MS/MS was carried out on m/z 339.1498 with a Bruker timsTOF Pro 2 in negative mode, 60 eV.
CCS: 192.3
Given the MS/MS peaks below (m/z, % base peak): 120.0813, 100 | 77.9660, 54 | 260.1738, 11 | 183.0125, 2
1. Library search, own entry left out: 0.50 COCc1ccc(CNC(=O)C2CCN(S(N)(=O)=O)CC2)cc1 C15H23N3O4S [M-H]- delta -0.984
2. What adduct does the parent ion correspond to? [M-H]-
3. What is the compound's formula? C15H24N4O3S
4. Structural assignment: Cc1cc(C)cc(NC(=O)CN2CCCN(S(N)(=O)=O)CC2)c1
